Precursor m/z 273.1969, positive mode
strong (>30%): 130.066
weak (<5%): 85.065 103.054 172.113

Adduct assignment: [M+H]+
Exact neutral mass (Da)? 272.1889
Formula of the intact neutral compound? C17H24N2O
What's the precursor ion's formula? C17H25N2O+
Compound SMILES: C(CC(C)NC1CCCOC1)c1c[nH]c2ccccc12
Instrument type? Bruker timsTOF Pro 2
CE: 40 eV
Collision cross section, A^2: 159.3
